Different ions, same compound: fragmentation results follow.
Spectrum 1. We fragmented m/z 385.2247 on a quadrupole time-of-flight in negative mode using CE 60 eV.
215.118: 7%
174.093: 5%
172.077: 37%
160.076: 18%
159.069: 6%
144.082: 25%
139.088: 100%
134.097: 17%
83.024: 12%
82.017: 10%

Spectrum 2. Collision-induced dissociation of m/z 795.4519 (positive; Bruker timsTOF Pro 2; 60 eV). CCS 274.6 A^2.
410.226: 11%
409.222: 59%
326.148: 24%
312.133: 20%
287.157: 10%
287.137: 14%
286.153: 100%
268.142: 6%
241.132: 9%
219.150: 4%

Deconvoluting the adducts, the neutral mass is 386.2320 from 385.2247 as [M-H]-, 386.2313 from 795.4519 as [2M+Na]+.
Formula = C21H30N4O3
Fragments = from the [2M+Na]+ precursor, 409.222 C21H30N4NaO3+; 286.153 C14H21N3NaO2+; 268.142 C14H19N3NaO+; 241.132 C13H18N2NaO+; 219.150 C13H19N2O+
Smiles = Cc1cc(C)c(NC(=O)CN(C)CC(=O)Nc2cc(C(C)(C)C)no2)c(C)c1
